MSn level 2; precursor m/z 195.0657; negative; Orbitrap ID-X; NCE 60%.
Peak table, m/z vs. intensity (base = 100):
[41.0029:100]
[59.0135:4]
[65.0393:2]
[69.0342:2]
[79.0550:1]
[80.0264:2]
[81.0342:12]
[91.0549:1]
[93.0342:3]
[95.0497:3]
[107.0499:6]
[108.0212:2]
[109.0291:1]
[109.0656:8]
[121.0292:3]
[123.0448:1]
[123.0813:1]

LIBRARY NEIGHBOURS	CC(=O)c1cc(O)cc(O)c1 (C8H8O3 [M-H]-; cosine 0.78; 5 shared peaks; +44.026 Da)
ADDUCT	[M-H]-
CANDIDATE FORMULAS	C5H13ClN4O2 (+1.4 ppm), C10H12O4 (-3.0 ppm), C11H13FS (+4.0 ppm); 4 CHNOPSFCl formulas within 5 ppm
FORMULA	C10H12O4
PRECURSOR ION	C10H11O4-
FRAGMENTS	109.0656 C7H9O-, 107.0499 C7H7O-, 81.0342 C5H5O-, 59.0135 C2H3O2-, 41.0029 C2HO-
DIAGNOSTIC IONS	59.0135 = acetate or sugar cross-ring ion
CLASS	Pyrans / Pyranones and derivatives
GROUPS	carboxylic acid
SMILES	Cc1oc(=O)ccc1CCCC(=O)O
